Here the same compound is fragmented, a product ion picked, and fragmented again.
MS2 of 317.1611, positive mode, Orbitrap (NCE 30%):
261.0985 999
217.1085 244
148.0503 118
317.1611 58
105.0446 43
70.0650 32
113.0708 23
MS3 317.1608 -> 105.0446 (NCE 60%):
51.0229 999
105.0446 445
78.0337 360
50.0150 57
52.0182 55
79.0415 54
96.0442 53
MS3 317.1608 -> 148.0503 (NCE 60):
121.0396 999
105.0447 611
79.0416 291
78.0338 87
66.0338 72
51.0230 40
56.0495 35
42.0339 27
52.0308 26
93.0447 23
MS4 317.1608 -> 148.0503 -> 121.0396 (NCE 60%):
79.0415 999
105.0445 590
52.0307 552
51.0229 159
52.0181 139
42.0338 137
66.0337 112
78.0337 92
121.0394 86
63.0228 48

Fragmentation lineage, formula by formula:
C16H21N4O3+ -(C10H16N2O3)-> C6H5N2+
C16H21N4O3+ -(C9H15NO2)-> C7H6N3O+ -(CHN)-> C6H5N2O+
{"adduct": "[M+H]+", "formula": "C16H20N4O3", "smiles": "CC(C)(C)OC(=O)N1CCCC1c1nc(-c2ccncc2)no1"}
